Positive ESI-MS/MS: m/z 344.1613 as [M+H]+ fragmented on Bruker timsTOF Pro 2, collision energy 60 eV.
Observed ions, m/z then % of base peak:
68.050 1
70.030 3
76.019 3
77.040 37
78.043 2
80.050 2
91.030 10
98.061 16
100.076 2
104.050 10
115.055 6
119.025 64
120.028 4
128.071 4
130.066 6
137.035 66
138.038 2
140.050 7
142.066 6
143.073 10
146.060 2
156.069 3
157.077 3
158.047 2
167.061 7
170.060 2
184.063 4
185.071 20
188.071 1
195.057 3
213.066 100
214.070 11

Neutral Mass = 343.1532
Precursor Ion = C18H22N3O4+
Formula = C18H21N3O4
Groups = methoxy, urea, benzene ring, pyridine, morpholine
Smiles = COCC1COCCN1C(=O)Nc1ccnc(Oc2ccccc2)c1
